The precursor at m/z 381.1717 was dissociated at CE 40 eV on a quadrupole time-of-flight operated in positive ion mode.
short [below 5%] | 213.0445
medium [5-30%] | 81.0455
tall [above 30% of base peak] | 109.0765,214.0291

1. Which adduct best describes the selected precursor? [M+H]+
2. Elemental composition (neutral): C16H24N6O3S
3. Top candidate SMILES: CCn1cc(CN(C(=O)c2cc3n(n2)CCN(C)S3(=O)=O)C(C)C)cn1
